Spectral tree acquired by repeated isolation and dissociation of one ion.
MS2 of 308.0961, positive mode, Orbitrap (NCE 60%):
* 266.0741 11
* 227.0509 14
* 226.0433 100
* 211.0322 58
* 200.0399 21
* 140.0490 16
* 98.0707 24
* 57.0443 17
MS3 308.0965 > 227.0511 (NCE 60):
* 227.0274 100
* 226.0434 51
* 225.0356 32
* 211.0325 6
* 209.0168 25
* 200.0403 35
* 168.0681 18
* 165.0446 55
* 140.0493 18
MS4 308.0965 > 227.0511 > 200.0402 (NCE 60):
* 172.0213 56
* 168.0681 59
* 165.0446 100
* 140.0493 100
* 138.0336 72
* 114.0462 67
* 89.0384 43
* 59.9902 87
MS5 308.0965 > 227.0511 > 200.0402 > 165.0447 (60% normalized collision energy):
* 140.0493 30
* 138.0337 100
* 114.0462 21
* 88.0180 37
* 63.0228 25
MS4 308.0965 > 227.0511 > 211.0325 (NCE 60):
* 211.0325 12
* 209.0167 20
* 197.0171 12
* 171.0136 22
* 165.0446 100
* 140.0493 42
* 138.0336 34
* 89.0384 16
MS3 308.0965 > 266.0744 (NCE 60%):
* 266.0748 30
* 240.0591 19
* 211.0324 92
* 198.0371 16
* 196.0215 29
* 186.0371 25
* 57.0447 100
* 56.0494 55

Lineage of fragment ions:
C16H14N5S+ -(CH2N2)-> C15H12N3S+
adduct: [M+H]+
formula: C16H13N5S
smiles: c1ccccc1-c1csc2ncnc(-n3nc(C)cc3N)c12
name: 5-methyl-2-(5-phenylthieno[2,3-d]pyrimidin-4-yl)pyrazol-3-amine
